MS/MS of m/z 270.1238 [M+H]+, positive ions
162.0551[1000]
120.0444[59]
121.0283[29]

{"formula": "C15H15N3O2", "fragments": "162.0551 C9H8NO2+; 120.0444 C7H6NO+", "class": "Anilides", "name": "Tacedinaline", "smiles": "CC(=O)Nc1ccc(C(=O)Nc2ccccc2N)cc1", "instrument": "Orbitrap ID-X", "collision_energy": "20% (normalized)"}
